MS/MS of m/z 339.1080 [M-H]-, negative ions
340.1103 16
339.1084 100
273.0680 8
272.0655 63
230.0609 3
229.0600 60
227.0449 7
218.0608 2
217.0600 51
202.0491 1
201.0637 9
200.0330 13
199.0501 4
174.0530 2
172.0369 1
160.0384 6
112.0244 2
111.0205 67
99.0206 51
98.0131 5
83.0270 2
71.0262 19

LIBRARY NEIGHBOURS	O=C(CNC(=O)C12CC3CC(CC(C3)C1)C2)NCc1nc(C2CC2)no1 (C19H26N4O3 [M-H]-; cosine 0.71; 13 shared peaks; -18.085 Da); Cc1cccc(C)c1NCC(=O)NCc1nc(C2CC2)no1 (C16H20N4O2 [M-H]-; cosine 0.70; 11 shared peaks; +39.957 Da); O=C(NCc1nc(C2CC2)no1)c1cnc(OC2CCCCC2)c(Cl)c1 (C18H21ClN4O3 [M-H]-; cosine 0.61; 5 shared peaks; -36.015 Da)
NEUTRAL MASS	340.1147
CANDIDATE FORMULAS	C15H15F3N4O2 (+1.7 ppm), C12H16F4N4O3 (-1.7 ppm), C15H23F3OS2 (+3.0 ppm), C17H22ClFN2S (-6.9 ppm), C14H17FN4O5 (-8.9 ppm); 77 CHNOPSFCl formulas within 10 ppm
FORMULA	C15H15F3N4O2
FRAGMENTS	229.0600 C10H8F3N2O-, 217.0600 C9H8F3N2O-, 201.0637 C9H8F3N2-, 200.0330 C9H5F3NO-, 160.0384 C7H5F3N-, 111.0205 C4H3N2O2-, 71.0262 C2H3N2O-
SMILES	O=C(CNc1cccc(C(F)(F)F)c1)NCc1nc(C2CC2)no1
INSTRUMENT	Bruker timsTOF Pro 2
COLLISION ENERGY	20 eV
CCS	184.8
